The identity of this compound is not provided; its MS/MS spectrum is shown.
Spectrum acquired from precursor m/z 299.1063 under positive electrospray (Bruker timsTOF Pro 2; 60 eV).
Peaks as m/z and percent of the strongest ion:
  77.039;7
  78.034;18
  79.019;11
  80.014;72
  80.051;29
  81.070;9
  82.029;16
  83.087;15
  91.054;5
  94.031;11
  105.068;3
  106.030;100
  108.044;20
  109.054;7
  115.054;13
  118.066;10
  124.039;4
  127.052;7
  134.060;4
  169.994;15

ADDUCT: [M+H]+
FORMULA: C13H18N2O4S
SMILES: c1(O)ccc(NC(=O)C(C)CC(=C)C)cc1S(N)(=O)=O
